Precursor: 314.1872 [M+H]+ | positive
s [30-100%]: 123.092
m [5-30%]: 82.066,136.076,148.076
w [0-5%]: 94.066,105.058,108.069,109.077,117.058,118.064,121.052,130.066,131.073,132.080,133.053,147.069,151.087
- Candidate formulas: C16H28NO3P (-2.4 ppm), C18H23N3O2 (+2.9 ppm), C8H24FN9OS (-3.0 ppm), C12H25F2N3O4 (-4.4 ppm), C12H28ClN3O4 (+9.9 ppm); 26 CHNOPSFCl formulas within 10 ppm
- Top-ranked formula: C18H23N3O2
- Compute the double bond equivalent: 9
- Detected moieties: amide, methoxy, benzene ring, pyrazole
- Putative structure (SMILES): COc1ccc2c(c1)CCCN2C(=O)Cc1c(C)nn(C)c1C
- Instrument: Bruker timsTOF Pro 2
- Energy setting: 60 eV
- Collision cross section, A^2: 180.2
